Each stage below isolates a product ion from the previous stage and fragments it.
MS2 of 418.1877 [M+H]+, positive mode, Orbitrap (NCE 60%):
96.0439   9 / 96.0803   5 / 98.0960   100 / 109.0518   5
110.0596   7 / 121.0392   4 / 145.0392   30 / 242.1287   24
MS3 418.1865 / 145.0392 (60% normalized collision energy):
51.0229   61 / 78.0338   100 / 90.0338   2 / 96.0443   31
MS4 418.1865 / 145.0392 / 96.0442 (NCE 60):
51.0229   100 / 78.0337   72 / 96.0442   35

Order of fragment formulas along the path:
C23H24N5O3+, minus C15H19N3O2 gives C8H5N2O+
1. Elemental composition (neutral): C23H23N5O3
2. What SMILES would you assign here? n1(CC2CCN(c3cc(=O)n4ccccc4n3)CC2)cnc2cc(OC)ccc2c1=O
